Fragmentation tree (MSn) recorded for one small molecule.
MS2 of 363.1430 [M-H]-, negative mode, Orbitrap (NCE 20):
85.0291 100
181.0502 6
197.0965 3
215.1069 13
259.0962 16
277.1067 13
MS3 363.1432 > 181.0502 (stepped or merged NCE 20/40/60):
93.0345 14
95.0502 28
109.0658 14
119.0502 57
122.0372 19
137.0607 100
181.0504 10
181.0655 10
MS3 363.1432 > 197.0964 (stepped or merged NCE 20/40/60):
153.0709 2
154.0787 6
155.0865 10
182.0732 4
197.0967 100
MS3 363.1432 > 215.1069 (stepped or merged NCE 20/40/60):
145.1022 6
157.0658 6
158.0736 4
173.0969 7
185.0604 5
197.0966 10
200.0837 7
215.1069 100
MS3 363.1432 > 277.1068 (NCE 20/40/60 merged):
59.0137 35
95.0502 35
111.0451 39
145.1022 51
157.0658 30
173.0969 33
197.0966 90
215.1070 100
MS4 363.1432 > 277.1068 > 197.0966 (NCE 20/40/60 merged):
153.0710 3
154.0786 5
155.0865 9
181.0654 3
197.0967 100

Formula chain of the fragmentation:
C19H23O7- -(C5H10O6)-> C14H13O-
C19H23O7- -(C5H8O5)-> C14H15O2-
C19H23O7- -(C4H6O2)-> C15H17O5- -(CH4O4)-> C14H13O-
Formula	C19H24O7
Class	Lipids and lipid-like molecules > Prenol lipids > Terpene lactones
Smiles	C=C(C)C(=O)OC1CC(C)(O)C(=O)CC(O)C(C)=CC2OC(=O)C(=C)C21
